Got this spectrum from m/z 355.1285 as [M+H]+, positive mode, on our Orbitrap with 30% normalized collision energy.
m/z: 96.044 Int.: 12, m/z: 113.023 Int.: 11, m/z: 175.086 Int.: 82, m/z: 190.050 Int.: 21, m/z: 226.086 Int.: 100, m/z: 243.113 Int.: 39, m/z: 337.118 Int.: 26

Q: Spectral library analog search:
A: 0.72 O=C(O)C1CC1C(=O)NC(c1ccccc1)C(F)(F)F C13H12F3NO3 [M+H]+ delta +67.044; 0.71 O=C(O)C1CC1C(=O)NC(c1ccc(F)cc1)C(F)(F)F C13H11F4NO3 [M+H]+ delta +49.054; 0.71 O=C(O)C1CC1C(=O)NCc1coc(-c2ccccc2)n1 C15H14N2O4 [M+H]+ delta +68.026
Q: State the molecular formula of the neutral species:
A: C19H18N2O5
Q: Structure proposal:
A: c1ccoc1C1CC(c2ccc(OC)cc2)=NN1C(=O)C1CC1C(=O)O
